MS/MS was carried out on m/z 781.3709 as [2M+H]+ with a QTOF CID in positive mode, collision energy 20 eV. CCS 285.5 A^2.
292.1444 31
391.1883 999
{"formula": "C21H22N6O2", "smiles": "CCNC(=O)N1CCc2ccc(NC(=O)c3cn(-c4cccc(C)c4)nn3)cc21"}
